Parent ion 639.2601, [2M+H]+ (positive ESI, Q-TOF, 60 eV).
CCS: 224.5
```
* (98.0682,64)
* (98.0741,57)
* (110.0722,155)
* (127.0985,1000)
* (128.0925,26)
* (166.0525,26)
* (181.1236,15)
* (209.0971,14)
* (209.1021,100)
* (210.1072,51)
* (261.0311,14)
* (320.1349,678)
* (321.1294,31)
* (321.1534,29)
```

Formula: C12H16F3N5O2
Fragments: 127.0985 C5H11N4+
Groups: amide, lactam, trifluoromethyl
Smiles: n1ncn(CC)c1CNC(=O)C1CC(=O)N(CC(F)(F)F)C1
